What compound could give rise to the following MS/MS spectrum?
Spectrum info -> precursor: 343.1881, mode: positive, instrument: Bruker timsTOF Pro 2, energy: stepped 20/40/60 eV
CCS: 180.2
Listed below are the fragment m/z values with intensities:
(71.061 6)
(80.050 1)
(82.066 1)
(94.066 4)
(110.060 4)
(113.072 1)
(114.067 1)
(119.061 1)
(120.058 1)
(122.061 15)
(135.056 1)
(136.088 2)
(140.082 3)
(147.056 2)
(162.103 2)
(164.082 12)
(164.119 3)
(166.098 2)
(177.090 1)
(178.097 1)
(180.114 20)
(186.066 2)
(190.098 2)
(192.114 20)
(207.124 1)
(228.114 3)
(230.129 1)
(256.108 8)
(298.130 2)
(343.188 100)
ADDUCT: [M+H]+
NEUTRAL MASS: 342.1804
PRECURSOR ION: C17H23N6O2+
FRAGMENTS: 192.114 C10H14N3O+, 180.114 C9H14N3O+, 164.119 C9H14N3+, 164.082 C8H10N3O+
FORMULA: C17H22N6O2
RDBE: 10
GROUPS: phenol, aniline nitrogen, pyrrolidine, pyrimidine
NAME: 1-cyclopropyl-3-{3-[2-(dimethylamino)-6-hydroxypyrimidin-4-yl]pyrrolidin-1-yl}-1,2-dihydropyrazin-2-one
SMILES: c1(N2CCC(c3cc(O)nc(N(C)C)n3)C2)nccn(C2CC2)c1=O
